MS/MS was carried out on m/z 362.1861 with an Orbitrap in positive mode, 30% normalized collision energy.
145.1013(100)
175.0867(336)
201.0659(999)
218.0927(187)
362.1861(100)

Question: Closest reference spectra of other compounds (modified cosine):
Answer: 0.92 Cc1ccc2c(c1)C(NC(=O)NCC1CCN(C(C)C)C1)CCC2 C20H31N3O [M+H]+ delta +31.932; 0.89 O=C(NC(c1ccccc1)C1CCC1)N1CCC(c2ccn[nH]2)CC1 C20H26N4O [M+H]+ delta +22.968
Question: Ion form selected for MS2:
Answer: [M+H]+
Question: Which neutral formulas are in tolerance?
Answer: C22H23N3O2 (-0.6 ppm), C9H22F3N9O3 (-2.6 ppm), C17H23F4N3O (+3.0 ppm), C9H28ClN9O2S (+3.6 ppm), C19H24FN3O3 (-3.7 ppm); 25 CHNOPSFCl formulas within 5 ppm
Question: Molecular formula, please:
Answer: C22H23N3O2
Question: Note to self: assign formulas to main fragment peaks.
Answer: 218.0927 C11H12N3O2+; 201.0659 C11H9N2O2+; 175.0867 C10H11N2O+; 145.1013 C11H13+
Question: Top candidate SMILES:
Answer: Cn1c(=O)ccc2ccc(NC(=O)NC3(C)CCCc4ccccc43)cc21
